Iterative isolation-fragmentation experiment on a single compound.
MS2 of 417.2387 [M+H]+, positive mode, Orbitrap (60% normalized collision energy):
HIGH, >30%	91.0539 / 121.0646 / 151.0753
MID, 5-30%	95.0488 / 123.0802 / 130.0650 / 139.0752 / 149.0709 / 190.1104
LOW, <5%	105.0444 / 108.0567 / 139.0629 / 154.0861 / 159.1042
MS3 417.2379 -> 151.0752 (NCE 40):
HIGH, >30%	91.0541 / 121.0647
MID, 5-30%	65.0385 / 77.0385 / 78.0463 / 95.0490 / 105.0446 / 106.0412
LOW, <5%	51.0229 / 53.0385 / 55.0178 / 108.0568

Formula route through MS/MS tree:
C23H33N2O5+ -(C14H22N2O3)-> C9H11O2+
Q: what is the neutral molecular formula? C23H32N2O5
Which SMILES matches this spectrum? COc1ccc(OC)c(COCC(O)CN2CCN(c3ccccc3OC)CC2)c1
